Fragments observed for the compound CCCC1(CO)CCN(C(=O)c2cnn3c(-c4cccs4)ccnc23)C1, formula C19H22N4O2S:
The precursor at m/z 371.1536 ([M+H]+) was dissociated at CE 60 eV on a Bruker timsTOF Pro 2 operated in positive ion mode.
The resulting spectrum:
large (>30%): 173.0175, 200.0283 [C10H6N3S+], 228.0231 [C11H6N3OS+]
medium (5-30%): 121.0112, 129.0452, 146.0063, 156.0563
small (<5%): 109.0111, 122.0096, 134.0067, 159.0015, 161.0173, 167.0485, 199.0213
